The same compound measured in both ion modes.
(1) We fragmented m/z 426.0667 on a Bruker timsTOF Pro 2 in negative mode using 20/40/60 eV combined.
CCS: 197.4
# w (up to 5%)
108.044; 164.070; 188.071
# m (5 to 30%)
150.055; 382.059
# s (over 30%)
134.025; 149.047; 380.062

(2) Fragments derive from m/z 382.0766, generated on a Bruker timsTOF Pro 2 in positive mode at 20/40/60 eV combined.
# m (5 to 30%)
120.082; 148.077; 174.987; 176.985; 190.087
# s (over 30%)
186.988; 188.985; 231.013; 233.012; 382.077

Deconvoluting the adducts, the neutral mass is 381.0685 from 426.0667 as [M+HCOO]-; 381.0693 from 382.0766 as [M+H]+.
{"formula": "C16H20BrN3O3", "fragments": "from the [M+H]+ precursor, 231.013 C8H12BrN2O+, 190.087 C11H12NO2+, 186.988 C6H8BrN2+, 148.077 C9H10NO+, 120.082 C8H10N+", "smiles": "CC(=O)Nc1ccc(OCC(O)Cn2nc(C)c(Br)c2C)cc1"}
